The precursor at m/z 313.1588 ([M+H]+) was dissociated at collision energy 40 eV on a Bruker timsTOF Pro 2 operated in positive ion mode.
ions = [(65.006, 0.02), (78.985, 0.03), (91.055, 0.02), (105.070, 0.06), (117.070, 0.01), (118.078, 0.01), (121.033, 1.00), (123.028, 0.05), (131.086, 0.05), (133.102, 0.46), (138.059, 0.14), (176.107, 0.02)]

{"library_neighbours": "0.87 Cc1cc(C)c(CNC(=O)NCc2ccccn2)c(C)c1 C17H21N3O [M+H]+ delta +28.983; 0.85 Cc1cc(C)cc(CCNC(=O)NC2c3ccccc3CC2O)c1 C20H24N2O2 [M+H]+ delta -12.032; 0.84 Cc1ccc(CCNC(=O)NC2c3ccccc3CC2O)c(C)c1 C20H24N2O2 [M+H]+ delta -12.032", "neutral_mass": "312.1508", "formula": "C15H24N2O3S", "smiles": "Cc1cc(C)cc(CCNC(=O)NCCCS(C)(=O)=O)c1", "name": "1-[2-(3,5-dimethylphenyl)ethyl]-3-(3-methanesulfonylpropyl)urea"}
